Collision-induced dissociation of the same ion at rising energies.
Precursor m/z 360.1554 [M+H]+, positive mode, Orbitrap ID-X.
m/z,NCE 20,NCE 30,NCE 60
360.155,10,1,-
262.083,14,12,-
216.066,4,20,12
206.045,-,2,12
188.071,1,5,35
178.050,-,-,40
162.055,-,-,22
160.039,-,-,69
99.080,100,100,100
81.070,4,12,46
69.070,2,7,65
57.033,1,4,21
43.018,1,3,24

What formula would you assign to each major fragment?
262.083 C12H12N3O4+; 99.080 C6H11O+; 81.070 C6H9+; 69.070 C5H9+; 57.033 C3H5O+; 43.018 C2H3O+
Anyone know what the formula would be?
C18H21N3O5
Give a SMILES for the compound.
Cc1c(C(=O)OCC2CCOCC2)nnn1-c1ccc2c(c1)OCCO2
